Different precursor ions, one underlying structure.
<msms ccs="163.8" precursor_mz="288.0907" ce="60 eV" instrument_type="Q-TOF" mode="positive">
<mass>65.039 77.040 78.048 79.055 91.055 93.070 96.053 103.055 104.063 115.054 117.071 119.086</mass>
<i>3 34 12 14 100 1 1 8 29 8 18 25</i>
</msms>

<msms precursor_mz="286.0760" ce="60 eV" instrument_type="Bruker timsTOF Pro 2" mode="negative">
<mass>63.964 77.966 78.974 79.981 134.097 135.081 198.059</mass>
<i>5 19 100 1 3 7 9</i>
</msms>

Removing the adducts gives 287.0834 from 288.0907 as [M+H]+; 287.0833 from 286.0760 as [M-H]-.
Deduce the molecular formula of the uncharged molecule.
C12H17NO5S
Major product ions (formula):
from the [M-H]- precursor, 198.059 C9H12NO2S-, 78.974 HNO2S-, 77.966 NO2S-, 63.964 O2S-
Candidate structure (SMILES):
Cc1cc(C)c(S(=O)(=O)NCC(O)C(=O)O)c(C)c1
